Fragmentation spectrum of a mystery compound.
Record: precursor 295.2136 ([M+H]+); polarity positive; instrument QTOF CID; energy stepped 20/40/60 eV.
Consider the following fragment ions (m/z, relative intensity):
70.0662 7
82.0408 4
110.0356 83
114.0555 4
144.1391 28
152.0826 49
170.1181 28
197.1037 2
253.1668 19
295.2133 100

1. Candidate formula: C15H26N4O2
2. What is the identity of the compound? 3-(2-methylpropoxy)-N-[1-(propan-2-yl)-1H-pyrazol-4-yl]pyrrolidine-1-carboxamide
3. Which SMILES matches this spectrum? CC(C)COC1CCN(C(=O)Nc2cnn(C(C)C)c2)C1
